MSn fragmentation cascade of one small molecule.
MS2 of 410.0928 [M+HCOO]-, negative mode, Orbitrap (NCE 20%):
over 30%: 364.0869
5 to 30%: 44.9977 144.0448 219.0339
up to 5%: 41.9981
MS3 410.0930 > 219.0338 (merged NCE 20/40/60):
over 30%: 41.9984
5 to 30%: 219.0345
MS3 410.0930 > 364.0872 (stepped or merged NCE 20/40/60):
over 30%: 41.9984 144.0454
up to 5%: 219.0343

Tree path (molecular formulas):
C19H16N5O4S- -(C10H9NO3)-> C9H7N4OS-
C19H16N5O4S- -(CH2O2)-> C18H14N5O2S-
- Proposed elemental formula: C18H15N5O2S
- Top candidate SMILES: O=C(Cc1csc(-c2ncccn2)n1)NCc1ccc2c(c1)CC(=O)N2
